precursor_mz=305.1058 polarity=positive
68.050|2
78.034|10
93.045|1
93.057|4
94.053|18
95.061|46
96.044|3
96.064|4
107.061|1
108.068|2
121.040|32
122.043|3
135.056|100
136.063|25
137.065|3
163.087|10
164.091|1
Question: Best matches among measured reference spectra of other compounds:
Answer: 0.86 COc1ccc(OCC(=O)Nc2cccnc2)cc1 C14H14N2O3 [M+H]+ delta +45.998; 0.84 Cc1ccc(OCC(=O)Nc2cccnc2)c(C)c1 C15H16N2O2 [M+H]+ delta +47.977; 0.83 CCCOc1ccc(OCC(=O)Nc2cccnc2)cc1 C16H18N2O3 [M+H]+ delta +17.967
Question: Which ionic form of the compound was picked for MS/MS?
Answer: [M+H]+
Question: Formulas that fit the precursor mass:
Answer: C16H17ClN2O2 (+2.2 ppm), C12H15F3N4S (+5.2 ppm), C14H21FO2S2 (+6.0 ppm), C17H12N4O2 (+8.2 ppm); 54 CHNOPSFCl formulas within 10 ppm
Question: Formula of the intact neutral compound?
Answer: C16H17ClN2O2
Question: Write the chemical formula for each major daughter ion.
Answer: 135.056 C7H7N2O+; 121.040 C6H5N2O+; 95.061 C5H7N2+
Question: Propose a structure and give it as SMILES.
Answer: Cc1cc(Cl)ccc1OCCCC(=O)Nc1cccnc1
Question: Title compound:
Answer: 4-(4-chloro-2-methylphenoxy)-N-(pyridin-3-yl)butanamide
Question: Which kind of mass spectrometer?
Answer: Bruker timsTOF Pro 2
Question: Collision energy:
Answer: 40 eV
Question: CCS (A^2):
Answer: 167.5
